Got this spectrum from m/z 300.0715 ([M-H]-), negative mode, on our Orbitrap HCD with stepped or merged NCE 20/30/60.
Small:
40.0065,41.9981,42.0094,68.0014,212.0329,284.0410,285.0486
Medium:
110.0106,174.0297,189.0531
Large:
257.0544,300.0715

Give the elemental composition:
C11H10F3N5O2
Functional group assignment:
amide; methoxy; benzene ring; trifluoromethyl
Enter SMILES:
COC(C(=O)Nc1nn[nH]n1)c1ccccc1C(F)(F)F
